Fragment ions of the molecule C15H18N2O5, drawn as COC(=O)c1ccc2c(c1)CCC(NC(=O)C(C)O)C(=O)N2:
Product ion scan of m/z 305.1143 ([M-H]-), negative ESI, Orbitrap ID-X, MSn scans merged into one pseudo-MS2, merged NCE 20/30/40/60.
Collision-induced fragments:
```text
41.9983;21 <CNO->
115.0429;16 <C8H5N->
128.0351;7 <C5H6NO3->
128.0507;26 <C9H6N->
129.0585;18 <C9H7N->
149.0485;15 <C8H7NO2->
160.0406;8 <C9H6NO2->
164.0717;8 <C9H10NO2->
172.0405;23 <C10H6NO2->
174.0561;16 <C10H8NO2->
176.0718;9 <C10H10NO2->
188.0716;46 <C11H10NO2->
202.0873;12 <C12H12NO2->
216.0662;12 <C12H10NO3->
232.0613;13 <C12H10NO4->
233.0930;38 <C12H13N2O3->
234.0770;45
244.0977;31 <C14H14NO3->
262.1080;8 <C14H16NO4->
305.1139;100 <C15H17N2O5->
```
